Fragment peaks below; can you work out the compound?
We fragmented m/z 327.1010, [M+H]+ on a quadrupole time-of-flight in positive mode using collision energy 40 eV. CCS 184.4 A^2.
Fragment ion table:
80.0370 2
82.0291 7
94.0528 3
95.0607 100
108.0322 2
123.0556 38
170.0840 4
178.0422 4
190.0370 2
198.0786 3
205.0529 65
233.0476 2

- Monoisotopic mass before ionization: 326.0934
- Identify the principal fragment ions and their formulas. 205.0529 C11H10ClN2+; 123.0556 C6H7N2O+; 95.0607 C5H7N2+
- What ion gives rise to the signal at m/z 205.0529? C11H10ClN2+
- What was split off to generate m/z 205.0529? C6H6N2O
- Elemental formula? C17H15ClN4O
- What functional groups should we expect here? amide, benzene ring, indole, aryl chloride
- What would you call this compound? 5-{8-chloro-1H,2H,3H,4H-pyrazino[1,2-a]indole-2-carbonyl}-3-methylpyridazine
- Give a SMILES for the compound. Cc1cc(C(=O)N2CCn3c(cc4cc(Cl)ccc43)C2)cnn1
